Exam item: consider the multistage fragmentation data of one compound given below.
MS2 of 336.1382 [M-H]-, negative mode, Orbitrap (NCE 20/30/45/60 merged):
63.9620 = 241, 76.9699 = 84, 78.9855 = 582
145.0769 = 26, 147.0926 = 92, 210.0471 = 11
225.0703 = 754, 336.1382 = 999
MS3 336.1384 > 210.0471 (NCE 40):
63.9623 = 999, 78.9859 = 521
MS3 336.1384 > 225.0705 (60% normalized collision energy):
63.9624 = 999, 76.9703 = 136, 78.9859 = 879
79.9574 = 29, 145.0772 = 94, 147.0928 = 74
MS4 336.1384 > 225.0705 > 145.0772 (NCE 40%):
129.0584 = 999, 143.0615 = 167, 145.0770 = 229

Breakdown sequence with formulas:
C16H22N3O3S- -(C7H12NO)-> C9H10N2O2S-
C16H22N3O3S- -(C6H9NO)-> C10H13N2O2S- -(CH4O2S)-> C9H9N2-
formula	C16H23N3O3S
smiles	CS(=O)(=O)Nc1cccc2c1CCN(C(=O)NCC1CCC1)C2
